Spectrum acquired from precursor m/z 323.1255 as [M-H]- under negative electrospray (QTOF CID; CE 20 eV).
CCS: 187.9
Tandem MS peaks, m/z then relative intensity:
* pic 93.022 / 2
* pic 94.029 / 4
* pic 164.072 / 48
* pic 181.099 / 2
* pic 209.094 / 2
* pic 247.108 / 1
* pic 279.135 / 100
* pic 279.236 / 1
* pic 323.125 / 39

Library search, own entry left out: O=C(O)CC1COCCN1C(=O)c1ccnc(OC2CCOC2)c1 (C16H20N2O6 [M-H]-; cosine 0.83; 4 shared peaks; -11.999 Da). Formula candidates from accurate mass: C16H24N2OS2 (-0.7 ppm), C15H20N2O6 (+2.0 ppm), C14H23F2O4P (+7.9 ppm), C8H21ClN10S (-9.9 ppm); 50 CHNOPSFCl formulas within 10 ppm. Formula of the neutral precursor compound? C15H20N2O6. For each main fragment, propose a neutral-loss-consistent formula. 279.135 C14H19N2O4-, 164.072 C9H10NO2-, 94.029 C5H4NO-. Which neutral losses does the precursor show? CO2 (carbon dioxide) to 279.135. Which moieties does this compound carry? carboxylic acid, amide, methoxy, pyridine. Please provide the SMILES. COCCC(NC(=O)c1ccnc(OC2CCOC2)c1)C(=O)O. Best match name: 4-methoxy-2-{[2-(oxolan-3-yloxy)pyridin-4-yl]formamido}butanoic acid.
